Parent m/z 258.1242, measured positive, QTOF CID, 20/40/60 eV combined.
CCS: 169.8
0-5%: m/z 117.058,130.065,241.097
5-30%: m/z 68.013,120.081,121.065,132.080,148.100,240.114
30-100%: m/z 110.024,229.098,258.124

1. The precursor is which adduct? [M+H]+
2. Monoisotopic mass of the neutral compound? 257.1164
3. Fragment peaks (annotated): 241.097 C14H13N2O2+, 240.114 C14H14N3O+, 229.098 C13H13N2O2+, 148.100 C9H12N2+, 132.080 C9H10N+, 120.081 C8H10N+, 110.024 C5H4NO2+, 68.013 C3H2NO+
4. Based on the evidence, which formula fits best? C14H15N3O2
5. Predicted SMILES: Cc1ocnc1C(=O)Nc1ccc2c(c1)CNCC2
